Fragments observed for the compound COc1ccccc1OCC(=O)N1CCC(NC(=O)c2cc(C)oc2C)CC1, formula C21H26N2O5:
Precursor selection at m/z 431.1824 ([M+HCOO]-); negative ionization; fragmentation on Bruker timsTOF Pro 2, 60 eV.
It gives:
mz,intensity
108.022,999
206.109,443
93.034,361
95.050,277
221.132,205
123.047,181
107.037,171
136.040,131
192.107,120
96.044,107
122.060,99
77.039,87
162.055,83
149.046,81
78.035,80
165.043,61
138.057,53
163.040,44
370.155,21
CCS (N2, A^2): 209.3
